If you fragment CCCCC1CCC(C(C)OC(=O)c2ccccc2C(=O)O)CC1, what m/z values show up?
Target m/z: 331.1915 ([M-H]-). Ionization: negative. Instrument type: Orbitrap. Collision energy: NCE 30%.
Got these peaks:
[119.0495,16] <C8H7O-> / [121.0288,100] <C7H5O2-> / [147.0079,26] <C8H3O3-> / [148.0521,38] <C9H8O2-> / [149.0599,3] <C9H9O2-> / [165.0183,6] <C8H5O4-> / [167.1432,10] <C11H19O-> / [181.1588,93] <C12H21O-> / [183.1744,14] <C12H23O-> / [243.1743,3] <C17H23O-> / [287.2011,3] <C19H27O2-> / [331.1904,24] <C20H27O4->.
